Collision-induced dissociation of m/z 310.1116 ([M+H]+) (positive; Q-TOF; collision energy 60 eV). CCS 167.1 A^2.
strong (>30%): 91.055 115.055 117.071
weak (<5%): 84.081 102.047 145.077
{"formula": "C15H19NO4S", "groups": "carboxylic acid; sulfonamide; benzene ring; pyrrolidine", "smiles": "CC1CCN(S(=O)(=O)c2ccc3c(c2)CCC3)C1C(=O)O"}
